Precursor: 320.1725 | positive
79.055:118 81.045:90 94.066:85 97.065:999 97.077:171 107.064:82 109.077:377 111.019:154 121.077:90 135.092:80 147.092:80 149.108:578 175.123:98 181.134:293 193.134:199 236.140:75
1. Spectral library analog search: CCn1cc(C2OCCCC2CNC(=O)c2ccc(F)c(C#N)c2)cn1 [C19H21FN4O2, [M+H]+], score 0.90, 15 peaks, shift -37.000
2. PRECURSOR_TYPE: [M+H]+
3. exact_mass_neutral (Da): 319.1644
4. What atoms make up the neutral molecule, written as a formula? C15H21N5O3
5. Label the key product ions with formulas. 149.108 C9H13N2+; 109.077 C6H9N2+; 97.065 C6H9O+
6. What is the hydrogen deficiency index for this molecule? 8
7. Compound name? N-{[(2R,3S)-2-(1-ethyl-1H-pyrazol-4-yl)oxan-3-yl]methyl}-4-methyl-1,2,5-oxadiazole-3-carboxamide
8. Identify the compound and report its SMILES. CCn1cc(C2OCCCC2CNC(=O)c2nonc2C)cn1
9. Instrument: Bruker timsTOF Pro 2
10. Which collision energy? 40 eV
11. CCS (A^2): 178.1
